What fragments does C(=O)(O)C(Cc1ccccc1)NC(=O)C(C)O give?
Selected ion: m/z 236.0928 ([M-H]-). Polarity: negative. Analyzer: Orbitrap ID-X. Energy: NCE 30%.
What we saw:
m_z:43.0184 relInt:3 ion:C2H3O-
m_z:88.0398 relInt:100 ion:C3H6NO2-
m_z:91.0547 relInt:10 ion:C7H7-
m_z:147.0444 relInt:14 ion:C9H7O2-
m_z:164.0708 relInt:7 ion:C9H10NO2-
m_z:236.0919 relInt:17 ion:C12H14NO4-
